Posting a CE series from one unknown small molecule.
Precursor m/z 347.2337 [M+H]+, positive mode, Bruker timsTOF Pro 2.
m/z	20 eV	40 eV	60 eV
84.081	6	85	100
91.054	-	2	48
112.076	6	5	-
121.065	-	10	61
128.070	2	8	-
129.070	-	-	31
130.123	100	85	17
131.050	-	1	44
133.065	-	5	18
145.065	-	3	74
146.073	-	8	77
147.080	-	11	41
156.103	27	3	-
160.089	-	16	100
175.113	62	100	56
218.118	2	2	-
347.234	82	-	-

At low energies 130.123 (C7H16NO+) dominates the spectrum; 160.089 (C11H12O+) does so at high energies.
1. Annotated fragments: 175.113 C12H15O+; 160.089 C11H12O+; 156.103 C8H14NO2+; 147.080 C10H11O+; 146.073 C10H10O+; 145.065 C10H9O+; 133.065 C9H9O+; 131.050 C9H7O+
2. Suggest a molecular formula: C20H30N2O3
3. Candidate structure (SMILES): CCOCC1CCN(C(=O)NCC2CCCc3cc(OC)ccc32)C1
